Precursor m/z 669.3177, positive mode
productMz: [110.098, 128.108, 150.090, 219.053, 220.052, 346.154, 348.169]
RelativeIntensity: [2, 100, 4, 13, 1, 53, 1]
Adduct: [2M+Na]+
Neutral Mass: 323.1634
Formula: C19H21N3O2
Fragments: 219.053 C12H8N2NaO+, 150.090 C7H13NNaO+, 128.108 C7H14NO+
Smiles: CC1CN(C(C)c2nnc(-c3ccc4ccccc4c3)o2)CC1O
Instrument: Bruker timsTOF Pro 2
Collision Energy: 60 eV
Ccs: 255.8
